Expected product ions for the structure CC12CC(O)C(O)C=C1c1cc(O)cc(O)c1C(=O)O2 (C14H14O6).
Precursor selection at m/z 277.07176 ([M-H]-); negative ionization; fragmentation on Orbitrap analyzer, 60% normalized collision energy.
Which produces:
high, above 30% of base peak: m/z 41.00293 [C2HO-], 129.07082 [C10H9-], 145.06576 [C10H9O-], 172.05290 [C11H8O2-], 173.06062 [C11H9O2-]
mid, 5-30%: m/z 59.01347 [C2H3O2-], 130.04225 [C9H6O-], 131.05005 [C9H7O-], 133.06567 [C9H9O-], 147.08141 [C10H11O-], 153.07086, 158.03728 [C10H6O2-], 171.04506 [C11H7O2-], 175.07622 [C11H11O2-], 187.07623 [C12H11O2-], 197.06047 [C13H9O2-], 213.05531 [C13H9O3-], 227.03458 [C13H7O4-], 233.08153 [C13H13O4-], 245.04480 [C13H9O5-]
